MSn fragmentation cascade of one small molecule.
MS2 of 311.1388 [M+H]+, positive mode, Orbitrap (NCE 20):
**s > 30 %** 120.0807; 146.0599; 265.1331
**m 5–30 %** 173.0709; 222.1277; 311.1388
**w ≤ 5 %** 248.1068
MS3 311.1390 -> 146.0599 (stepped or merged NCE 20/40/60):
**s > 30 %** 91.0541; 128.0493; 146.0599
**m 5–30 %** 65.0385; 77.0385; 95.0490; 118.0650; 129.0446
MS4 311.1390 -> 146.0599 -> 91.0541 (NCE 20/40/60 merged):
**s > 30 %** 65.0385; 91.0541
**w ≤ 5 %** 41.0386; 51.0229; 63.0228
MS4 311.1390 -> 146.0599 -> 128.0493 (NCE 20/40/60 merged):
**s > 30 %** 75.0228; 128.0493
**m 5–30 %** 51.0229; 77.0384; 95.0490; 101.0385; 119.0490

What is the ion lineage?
C18H19N2O3+ -(C9H11NO2)-> C9H8NO+ -(C2HNO)-> C7H7+
C18H19N2O3+ -(C9H11NO2)-> C9H8NO+ -(H2O)-> C9H6N+
{"formula": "C18H18N2O3", "name": "N-(2,3-dihydro-1H-indol-1-ylcarbonyl)-L-phenylalanine", "smiles": "O=C(O)C(Cc1ccccc1)NC(=O)N1CCc2ccccc21"}
